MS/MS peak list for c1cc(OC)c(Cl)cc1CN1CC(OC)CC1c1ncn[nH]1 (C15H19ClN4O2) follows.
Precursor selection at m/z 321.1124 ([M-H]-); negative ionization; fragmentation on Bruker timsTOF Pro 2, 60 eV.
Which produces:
LARGE [over 30%]:
151.991 [C7H3ClNO-]	81.035 [C5H5O-]
MEDIUM [5 to 30%]:
154.006 [C7H5ClNO-]	133.052 [C6H5N4-]	120.056 [C6H6N3-]	94.041 [C4H4N3-]
SMALL [up to 5%]:
196.017	118.032
CCS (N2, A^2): 181.6
